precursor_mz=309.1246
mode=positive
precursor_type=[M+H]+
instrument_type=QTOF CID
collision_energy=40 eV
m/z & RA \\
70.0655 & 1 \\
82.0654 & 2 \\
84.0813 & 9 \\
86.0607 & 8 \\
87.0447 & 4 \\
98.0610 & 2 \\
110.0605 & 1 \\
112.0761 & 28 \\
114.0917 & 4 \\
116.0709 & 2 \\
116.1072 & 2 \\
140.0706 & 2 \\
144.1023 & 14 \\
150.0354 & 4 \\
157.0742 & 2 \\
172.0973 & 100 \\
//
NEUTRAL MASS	308.1172
PRECURSOR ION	C15H18FN2O4+
FRAGMENTS	172.0973 C8H14NO3+; 144.1023 C7H14NO2+; 112.0761 C6H10NO+; 86.0607 C4H8NO+; 84.0813 C5H10N+
FORMULA	C15H17FN2O4
RDBE	8
SMILES	COC(=O)C1CN(Cc2nc3cc(F)ccc3o2)CC(C)O1
NAME	methyl (6R)-4-[(5-fluoro-1,3-benzoxazol-2-yl)methyl]-6-methylmorpholine-2-carboxylate
